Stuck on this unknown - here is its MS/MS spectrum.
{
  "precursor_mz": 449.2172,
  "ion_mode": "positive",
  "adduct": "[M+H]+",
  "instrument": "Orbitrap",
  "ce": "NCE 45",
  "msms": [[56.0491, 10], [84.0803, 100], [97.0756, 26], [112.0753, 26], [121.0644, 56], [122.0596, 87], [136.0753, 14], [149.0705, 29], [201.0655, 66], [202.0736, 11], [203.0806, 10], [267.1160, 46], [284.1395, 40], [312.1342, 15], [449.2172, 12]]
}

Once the [M+H]+ adduct is accounted for, M = 449.2172 - 1.0073 = 448.2099 Da.
We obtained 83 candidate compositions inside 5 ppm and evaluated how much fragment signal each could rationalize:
C19H29N8O3P -0.2 ppm, 100%
C20H37ClN4OS2 +0.4 ppm, 98%
C18H25FN10O3 +0.9 ppm, 100%
C25H28N4O4 -2.5 ppm, 100%
Coverage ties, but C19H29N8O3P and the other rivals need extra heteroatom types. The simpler C25H28N4O4 is right (-2.5 ppm; RDBE 14).
Fragment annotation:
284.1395 C16H18N3O2+, loss of C9H11NO2
201.0655 C11H9N2O2+, loss of C14H20N2O2
149.0705 C8H9N2O+, loss of C17H20N2O3
122.0596 C7H8NO+, loss of C18H21N3O3
121.0644 C8H9O+, loss of C17H20N4O3
97.0756 C5H9N2+, loss of C20H20N2O4
84.0803 C5H10N+, loss of C20H19N3O4; tetrahydropyridinium (piperidine type)
Putative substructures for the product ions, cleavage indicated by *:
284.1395 *C1CCCN(c2ccc(=O)n(-c3ccc(OC)cc3)n2)C1
201.0655 *c1ccc(=O)n(-c2ccc(OC)cc2)n1
122.0596 *NCc1cccc(O*)c1
121.0644 *Cc1cccc(OC)c1
Name: 1-[1-(4-METHOXYPHENYL)-6-OXO-1,6-DIHYDROPYRIDAZIN-3-YL]-N-[(3-METHOXYPHENYL)METHYL]PIPERIDINE-3-CARBOXAMIDE; Formula: C25H28N4O4; SMILES: COc1ccc(-n2nc(N3CCCC(C(=O)NCc4cccc(OC)c4)C3)ccc2=O)cc1
